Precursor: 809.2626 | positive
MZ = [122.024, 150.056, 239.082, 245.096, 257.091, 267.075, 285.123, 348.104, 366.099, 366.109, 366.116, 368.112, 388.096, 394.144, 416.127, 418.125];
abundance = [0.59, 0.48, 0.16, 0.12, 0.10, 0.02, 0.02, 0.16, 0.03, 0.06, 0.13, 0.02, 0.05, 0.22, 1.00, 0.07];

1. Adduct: [2M+Na]+
2. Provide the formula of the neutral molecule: C18H23N3O5S
3. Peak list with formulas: 245.096 C10H17N2O3S+, 239.082 C14H11N2O2+, 150.056 C8H8NO2+, 122.024 C6H4NO2+
4. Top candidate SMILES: CCOc1ccc(NC(=O)c2cccnc2OCC)cc1S(=O)(=O)N(C)C
5. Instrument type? Bruker timsTOF Pro 2
6. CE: 60 eV
7. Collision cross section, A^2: 274.7
